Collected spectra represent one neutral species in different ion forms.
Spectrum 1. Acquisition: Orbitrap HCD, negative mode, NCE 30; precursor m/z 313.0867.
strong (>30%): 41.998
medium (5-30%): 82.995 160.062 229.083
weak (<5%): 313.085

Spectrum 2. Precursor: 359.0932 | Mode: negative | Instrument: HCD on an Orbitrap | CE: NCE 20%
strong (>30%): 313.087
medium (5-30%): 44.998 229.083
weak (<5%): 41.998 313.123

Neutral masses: 314.0940 from 313.0867 as [M-H]-; 314.0950 from 359.0932 as [M+HCOO]-.
Q: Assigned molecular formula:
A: C14H14N6OS
Q: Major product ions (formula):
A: from the [M-H]- precursor, 229.083 C10H9N6O-, 160.062 C7H6N5-, 82.995 C4H3S-, 41.998 CNO-
Q: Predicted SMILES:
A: O=C(NCCNc1ccc(-n2cccn2)nn1)c1cccs1
